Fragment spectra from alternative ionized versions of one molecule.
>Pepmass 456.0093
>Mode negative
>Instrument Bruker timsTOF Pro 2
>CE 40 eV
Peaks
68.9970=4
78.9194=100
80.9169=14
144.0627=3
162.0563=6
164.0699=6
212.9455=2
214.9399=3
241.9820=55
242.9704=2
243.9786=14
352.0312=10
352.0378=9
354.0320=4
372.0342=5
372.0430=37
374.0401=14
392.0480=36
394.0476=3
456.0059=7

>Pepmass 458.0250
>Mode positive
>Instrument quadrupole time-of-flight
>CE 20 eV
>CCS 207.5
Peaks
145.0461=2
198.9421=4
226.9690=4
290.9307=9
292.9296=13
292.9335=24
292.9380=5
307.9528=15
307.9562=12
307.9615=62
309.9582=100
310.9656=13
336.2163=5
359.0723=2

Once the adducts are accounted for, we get 457.0166 from 456.0093 as [M-H]-, 457.0177 from 458.0250 as [M+H]+.
{"formula": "C16H19BrF3NO4S", "fragments": "from the [M-H]- precursor, 144.0627 C7H8F2N-; 78.9194 Br-; 68.9970 CF3-", "smiles": "CCOC(=O)c1ccc(S(=O)(=O)NC2CCCC(C(F)(F)F)C2)c(Br)c1", "name": "ethyl 3-bromo-4-{[3-(trifluoromethyl)cyclohexyl]sulfamoyl}benzoate"}
